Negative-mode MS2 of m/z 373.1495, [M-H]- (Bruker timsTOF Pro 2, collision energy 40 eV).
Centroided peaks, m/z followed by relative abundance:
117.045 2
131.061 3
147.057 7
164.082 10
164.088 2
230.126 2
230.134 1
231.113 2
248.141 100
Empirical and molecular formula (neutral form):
C16H21F3N4O3
Does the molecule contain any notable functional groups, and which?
amide, imide, alcohol, aniline nitrogen, urea, benzene ring, piperidine
SMILES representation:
O=C(CNc1ccccc1N1CCC(O)CC1)NC(=O)NCC(F)(F)F
